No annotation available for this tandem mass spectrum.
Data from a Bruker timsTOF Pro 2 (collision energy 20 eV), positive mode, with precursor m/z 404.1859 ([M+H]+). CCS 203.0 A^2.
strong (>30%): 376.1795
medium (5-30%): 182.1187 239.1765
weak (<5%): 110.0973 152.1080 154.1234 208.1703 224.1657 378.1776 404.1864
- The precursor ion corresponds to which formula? C20H27ClN5O2+
- Propose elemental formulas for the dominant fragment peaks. 182.1187 C10H16NO2+
- What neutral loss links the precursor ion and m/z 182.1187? C10H11ClN4
- What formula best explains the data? C20H26ClN5O2
- Calc. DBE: 10
- Best-matching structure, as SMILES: c1cc(-c2nnn(C(CC)C(=O)N3CCCC4(CCOCC4)C3)n2)ccc1Cl
- So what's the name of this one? 2-[5-(4-chlorophenyl)-2H-1,2,3,4-tetrazol-2-yl]-1-{9-oxa-2-azaspiro[5.5]undecan-2-yl}butan-1-one
